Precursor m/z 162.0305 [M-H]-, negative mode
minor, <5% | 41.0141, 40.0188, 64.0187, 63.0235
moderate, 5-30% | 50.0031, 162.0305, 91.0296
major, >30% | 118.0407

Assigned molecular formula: C7H5N3O2. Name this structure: [1,2,4]TRIAZOLO[4,3-A]PYRIDINE-5-CARBOXYLIC ACID. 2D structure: O=C(O)c1cccc2nncn12. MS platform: Orbitrap ID-X. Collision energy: merged NCE 15/20/60.
